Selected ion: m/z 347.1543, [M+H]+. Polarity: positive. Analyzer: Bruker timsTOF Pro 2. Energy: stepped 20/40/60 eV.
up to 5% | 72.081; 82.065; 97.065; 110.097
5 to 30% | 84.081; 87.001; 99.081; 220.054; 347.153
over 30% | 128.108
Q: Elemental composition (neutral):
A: C17H22N4O2S
Q: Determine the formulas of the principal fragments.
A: 220.054 C10H10N3OS+; 128.108 C7H14NO+; 110.097 C7H12N+; 99.081 C6H11O+; 97.065 C6H9O+; 87.001 C2H3N2S+; 84.081 C5H10N+
Q: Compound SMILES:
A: Cc1ccc(NC(=O)c2nnc(CNC(C)C3CCCO3)s2)cc1
Q: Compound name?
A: N-(4-methylphenyl)-5-({[1-(oxolan-2-yl)ethyl]amino}methyl)-1,3,4-thiadiazole-2-carboxamide
